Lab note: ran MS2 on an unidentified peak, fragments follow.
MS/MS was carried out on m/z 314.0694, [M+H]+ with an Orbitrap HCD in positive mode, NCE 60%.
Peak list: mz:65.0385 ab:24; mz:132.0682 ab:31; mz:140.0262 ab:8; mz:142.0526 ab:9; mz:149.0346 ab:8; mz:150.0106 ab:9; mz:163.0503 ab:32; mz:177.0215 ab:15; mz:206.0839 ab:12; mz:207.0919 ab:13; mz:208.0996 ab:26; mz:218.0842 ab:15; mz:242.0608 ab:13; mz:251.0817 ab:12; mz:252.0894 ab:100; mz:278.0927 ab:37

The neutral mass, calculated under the [M+H]+ assumption, is 314.0694 - 1.0073 = 313.0621 Da.
30 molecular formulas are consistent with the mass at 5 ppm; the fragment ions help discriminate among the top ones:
C8H14Cl2FN7O +0.1 ppm, 65%
C7H14ClFN7O2P +0.7 ppm, 95%
C16H12ClN3O2 +1.0 ppm, 100%
C15H12N3O3P +1.6 ppm, 90%
Fragment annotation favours C16H12ClN3O2, with a +1.0 ppm error and RDBE of 12.
Diagnostic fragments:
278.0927 C16H12N3O2+, loss of hydrogen chloride (ClH)
218.0842 C15H10N2+, loss of CH3ClNO2
177.0215 C9H6ClN2+, loss of C7H7NO2
142.0526 C9H6N2+, loss of C7H7ClNO2
Portions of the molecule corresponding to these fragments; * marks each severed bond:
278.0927 *c1ccc(-c2cnn(-c3ccc(C(=O)O)cc3)c2N)cc1
177.0215 *c1c(-c2ccc(Cl)cc2)cnn1*
The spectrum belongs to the C16H12ClN3O2 compound Nc1c(-c2ccc(Cl)cc2)cnn1-c1ccc(C(=O)O)cc1.
